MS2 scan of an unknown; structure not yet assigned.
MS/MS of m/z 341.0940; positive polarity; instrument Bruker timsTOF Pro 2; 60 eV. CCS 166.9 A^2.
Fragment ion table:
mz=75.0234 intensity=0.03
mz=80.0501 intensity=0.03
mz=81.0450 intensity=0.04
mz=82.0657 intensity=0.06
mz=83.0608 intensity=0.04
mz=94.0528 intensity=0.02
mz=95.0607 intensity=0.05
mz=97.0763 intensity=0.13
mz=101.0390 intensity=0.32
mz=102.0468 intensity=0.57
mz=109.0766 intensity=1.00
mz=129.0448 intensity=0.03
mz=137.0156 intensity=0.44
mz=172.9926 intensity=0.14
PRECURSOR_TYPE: [M+H]+. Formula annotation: C15H18Cl2N4O. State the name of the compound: 1-[1-(3,4-dichlorophenyl)ethyl]-3-[2-(1-methyl-1H-pyrazol-5-yl)ethyl]urea. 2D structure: CC(NC(=O)NCCc1ccnn1C)c1ccc(Cl)c(Cl)c1.
